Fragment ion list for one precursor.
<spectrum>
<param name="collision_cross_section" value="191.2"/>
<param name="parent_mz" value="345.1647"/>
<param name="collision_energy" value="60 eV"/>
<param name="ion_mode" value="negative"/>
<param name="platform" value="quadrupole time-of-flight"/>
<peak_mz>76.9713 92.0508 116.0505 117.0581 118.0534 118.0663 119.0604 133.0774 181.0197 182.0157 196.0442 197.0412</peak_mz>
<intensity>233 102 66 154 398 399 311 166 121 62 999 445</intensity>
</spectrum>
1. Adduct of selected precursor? [M-H]-
2. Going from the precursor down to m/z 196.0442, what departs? C10H15N
3. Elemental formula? C19H26N2O2S
4. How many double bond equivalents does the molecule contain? 8
5. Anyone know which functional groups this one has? secondary amine; aniline nitrogen; sulfonamide; benzene ring
6. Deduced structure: S(C)(=O)(=O)Nc1cccc(C(C)NCc2cc(C)c(C)cc2C)c1
